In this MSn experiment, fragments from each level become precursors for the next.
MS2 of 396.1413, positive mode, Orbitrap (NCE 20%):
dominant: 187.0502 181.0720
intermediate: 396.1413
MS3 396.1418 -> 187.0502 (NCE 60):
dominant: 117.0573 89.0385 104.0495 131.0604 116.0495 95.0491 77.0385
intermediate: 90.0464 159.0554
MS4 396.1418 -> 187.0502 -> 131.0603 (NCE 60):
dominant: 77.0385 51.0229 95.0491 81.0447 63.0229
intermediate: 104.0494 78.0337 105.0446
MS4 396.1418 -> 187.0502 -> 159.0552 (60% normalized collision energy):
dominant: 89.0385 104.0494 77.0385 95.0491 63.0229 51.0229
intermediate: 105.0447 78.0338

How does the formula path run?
C18H18N7O4+ -(C8H11N5O2)-> C10H7N2O2+ -(C2O2)-> C8H7N2+
C18H18N7O4+ -(C8H11N5O2)-> C10H7N2O2+ -(CO)-> C9H7N2O+
ADDUCT: [M+H]+
FORMULA: C18H17N7O4
SMILES: Cn1ccnc1C1(CNC(=O)c2ccc(-n3cc[nH]c3=O)cc2)NC(=O)NC1=O
